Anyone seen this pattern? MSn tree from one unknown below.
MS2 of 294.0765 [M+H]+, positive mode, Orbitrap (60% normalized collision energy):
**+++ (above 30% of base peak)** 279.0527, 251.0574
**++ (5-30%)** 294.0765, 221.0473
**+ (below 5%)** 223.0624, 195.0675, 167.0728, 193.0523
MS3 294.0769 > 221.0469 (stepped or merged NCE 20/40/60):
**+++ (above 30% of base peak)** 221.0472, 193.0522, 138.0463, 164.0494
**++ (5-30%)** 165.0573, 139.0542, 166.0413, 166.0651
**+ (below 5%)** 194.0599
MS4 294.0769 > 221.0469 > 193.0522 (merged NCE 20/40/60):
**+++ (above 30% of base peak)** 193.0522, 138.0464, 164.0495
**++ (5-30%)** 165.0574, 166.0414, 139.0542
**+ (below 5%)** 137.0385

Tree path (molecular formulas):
C17H12NO4+ -(C3H5O2)-> C14H7NO2+ -(CO)-> C13H7NO+
Formula: C17H11NO4
Class: Alkaloids and derivatives > Aristolactams
Smiles: COc1cccc2c1cc1c3c(cc4c(c32)OCO4)C(=O)N1
Name: Aristololactam
Main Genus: Aristolochia
